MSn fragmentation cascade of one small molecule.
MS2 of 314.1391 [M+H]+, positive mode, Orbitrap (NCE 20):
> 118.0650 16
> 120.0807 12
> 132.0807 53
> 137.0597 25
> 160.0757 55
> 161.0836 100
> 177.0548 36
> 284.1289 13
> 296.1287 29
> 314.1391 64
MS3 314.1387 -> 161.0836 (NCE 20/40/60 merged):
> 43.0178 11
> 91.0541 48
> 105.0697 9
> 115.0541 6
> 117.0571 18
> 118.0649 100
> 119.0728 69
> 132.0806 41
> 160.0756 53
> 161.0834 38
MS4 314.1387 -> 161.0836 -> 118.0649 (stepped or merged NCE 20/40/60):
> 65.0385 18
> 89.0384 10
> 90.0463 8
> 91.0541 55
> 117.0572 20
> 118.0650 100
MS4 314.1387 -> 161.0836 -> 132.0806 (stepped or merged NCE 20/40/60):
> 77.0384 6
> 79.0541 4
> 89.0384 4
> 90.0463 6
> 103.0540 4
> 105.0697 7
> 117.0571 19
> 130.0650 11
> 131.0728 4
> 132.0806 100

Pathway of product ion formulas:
C18H20NO4+ -(C8H9O3)-> C10H11NO+ -(C2H3O)-> C8H8N+
C18H20NO4+ -(C8H9O3)-> C10H11NO+ -(CHO)-> C9H10N+
1. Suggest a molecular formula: C18H19NO4
2. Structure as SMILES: COc1cc(CO)ccc1OCC(=O)N1CCc2ccccc21
